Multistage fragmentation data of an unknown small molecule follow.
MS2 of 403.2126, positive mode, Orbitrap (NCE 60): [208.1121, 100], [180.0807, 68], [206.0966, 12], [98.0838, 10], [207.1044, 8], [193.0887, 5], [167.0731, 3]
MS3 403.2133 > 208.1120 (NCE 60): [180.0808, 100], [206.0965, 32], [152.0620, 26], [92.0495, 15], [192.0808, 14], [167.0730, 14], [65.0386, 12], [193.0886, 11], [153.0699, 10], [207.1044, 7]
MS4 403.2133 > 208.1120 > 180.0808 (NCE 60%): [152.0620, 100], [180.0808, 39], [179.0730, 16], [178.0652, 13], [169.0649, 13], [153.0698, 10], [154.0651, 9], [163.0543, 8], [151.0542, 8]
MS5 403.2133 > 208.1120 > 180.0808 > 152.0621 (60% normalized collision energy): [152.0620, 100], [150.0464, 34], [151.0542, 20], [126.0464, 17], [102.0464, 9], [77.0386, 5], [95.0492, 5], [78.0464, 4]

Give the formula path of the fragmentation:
C24H27N4O2+ -(C9H13N3O2)-> C15H14N+ -(C2H4)-> C13H10N+ -(CH2N)-> C12H8+
Adduct: [M+H]+
Formula: C24H26N4O2
Smiles: CCN(C(=O)c1cc2n(n1)CCCO2)C(c1cccnc1)c1ccc2c(c1)CCC2
